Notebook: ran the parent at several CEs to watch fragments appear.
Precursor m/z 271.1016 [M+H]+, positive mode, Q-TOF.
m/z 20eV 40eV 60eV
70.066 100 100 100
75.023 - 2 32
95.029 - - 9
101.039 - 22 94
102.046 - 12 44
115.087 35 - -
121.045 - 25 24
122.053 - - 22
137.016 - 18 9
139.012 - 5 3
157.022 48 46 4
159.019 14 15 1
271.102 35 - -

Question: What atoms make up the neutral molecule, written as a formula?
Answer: C13H16ClFN2O
Question: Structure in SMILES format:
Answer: CC(NC(=O)C1CCCN1)c1ccc(Cl)c(F)c1
